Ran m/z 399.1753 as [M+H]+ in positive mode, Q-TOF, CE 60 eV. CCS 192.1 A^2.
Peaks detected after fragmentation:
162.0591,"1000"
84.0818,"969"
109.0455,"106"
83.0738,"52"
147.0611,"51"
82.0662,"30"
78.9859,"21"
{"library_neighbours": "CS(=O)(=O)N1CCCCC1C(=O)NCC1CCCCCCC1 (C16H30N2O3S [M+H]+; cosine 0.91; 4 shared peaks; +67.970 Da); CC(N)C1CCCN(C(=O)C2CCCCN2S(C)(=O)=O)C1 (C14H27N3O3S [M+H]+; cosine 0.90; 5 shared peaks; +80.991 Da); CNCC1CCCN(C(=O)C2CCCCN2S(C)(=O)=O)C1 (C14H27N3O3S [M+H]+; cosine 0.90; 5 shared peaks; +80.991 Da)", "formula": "C19H27FN2O4S", "fragments": "162.0591 C6H12NO2S+; 147.0611 C10H8F+; 109.0455 C7H6F+; 84.0818 C5H10N+; 83.0738 C5H9N+", "smiles": "CS(=O)(=O)N1CCCCC1C(=O)N1CCC(O)(Cc2ccc(F)cc2)CC1"}
